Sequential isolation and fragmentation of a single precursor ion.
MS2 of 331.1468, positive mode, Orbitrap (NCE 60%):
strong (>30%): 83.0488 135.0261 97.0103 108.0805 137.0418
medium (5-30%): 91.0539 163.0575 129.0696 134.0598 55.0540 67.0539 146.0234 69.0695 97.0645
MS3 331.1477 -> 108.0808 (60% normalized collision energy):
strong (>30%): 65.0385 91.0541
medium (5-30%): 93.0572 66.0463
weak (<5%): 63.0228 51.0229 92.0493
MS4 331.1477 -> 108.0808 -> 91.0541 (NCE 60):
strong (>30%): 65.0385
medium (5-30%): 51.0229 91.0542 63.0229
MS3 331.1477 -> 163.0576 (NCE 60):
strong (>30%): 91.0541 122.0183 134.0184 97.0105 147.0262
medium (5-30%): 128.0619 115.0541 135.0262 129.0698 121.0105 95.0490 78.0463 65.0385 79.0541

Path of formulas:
C18H23N2O2S+ -(C11H13NO2S)-> C7H10N+ -(H3N)-> C7H7+
C18H23N2O2S+ -(C8H12N2O2)-> C10H11S+
Name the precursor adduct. [M+H]+. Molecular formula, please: C18H22N2O2S. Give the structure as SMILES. Cc1ccccc1NC(=O)NCC1(c2cccs2)CCOCC1.
